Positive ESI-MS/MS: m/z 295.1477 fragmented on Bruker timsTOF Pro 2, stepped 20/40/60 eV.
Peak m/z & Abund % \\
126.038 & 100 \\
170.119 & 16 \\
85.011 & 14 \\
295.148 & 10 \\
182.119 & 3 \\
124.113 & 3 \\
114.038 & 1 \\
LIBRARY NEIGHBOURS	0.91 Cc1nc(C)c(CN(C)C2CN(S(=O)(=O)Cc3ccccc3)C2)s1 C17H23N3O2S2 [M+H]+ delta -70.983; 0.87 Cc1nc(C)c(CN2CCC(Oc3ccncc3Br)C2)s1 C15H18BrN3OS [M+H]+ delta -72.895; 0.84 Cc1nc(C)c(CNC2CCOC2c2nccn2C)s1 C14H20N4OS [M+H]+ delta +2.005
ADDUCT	[M+H]+
CANDIDATE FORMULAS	C15H22N2O2S (+0.8 ppm), C12H20F6O (-4.8 ppm), C7H18F4N6O2 (-7.9 ppm), C17H20F2O2 (-9.2 ppm); 26 CHNOPSFCl formulas within 10 ppm
FORMULA	C15H22N2O2S
PRECURSOR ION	C15H23N2O2S+
FRAGMENTS	170.119 C9H16NO2+, 126.038 C6H8NS+
SMILES	Cc1nc(C)c(CN2C(C(=O)O)CC3CCCCC32)s1
NAME	1-[(2,4-dimethyl-1,3-thiazol-5-yl)methyl]-octahydro-1H-indole-2-carboxylic acid
